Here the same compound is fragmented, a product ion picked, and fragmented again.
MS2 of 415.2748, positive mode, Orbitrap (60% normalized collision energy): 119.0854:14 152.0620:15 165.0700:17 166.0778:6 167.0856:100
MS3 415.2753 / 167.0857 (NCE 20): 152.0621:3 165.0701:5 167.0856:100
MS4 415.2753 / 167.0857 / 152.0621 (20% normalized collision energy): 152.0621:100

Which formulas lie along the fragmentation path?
C28H35N2O+, minus C15H24N2O gives C13H11+, minus CH3 gives C12H8+
- In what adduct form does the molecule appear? [M+H]+
- What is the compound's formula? C28H34N2O
- Chemical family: Diphenylmethanes
- Propose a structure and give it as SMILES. c1ccc(CCCN2CCN(CCOC(c3ccccc3)c3ccccc3)CC2)cc1
